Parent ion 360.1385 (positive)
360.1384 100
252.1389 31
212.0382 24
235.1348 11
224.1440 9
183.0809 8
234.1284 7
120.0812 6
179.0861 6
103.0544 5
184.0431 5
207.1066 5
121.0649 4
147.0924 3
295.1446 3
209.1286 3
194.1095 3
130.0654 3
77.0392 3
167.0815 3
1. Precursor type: [M+H]+
2. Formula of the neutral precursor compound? C18H21N3O3S
3. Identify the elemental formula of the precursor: C18H22N3O3S+
4. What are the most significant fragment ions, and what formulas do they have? 212.0382 C9H10NO3S+; 184.0431 C8H10NO2S+; 183.0809 C13H11O+; 120.0812 C8H10N+; 103.0544 C8H7+
5. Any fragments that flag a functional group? 77.0392 = phenyl
6. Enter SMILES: Cc1cc(S(N)(=O)=O)cc(C(=O)N2CCCC2c2cccnc2)c1C
7. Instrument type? Bruker timsTOF Pro 2
8. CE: 20/40/60 eV combined
9. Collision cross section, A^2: 178.0
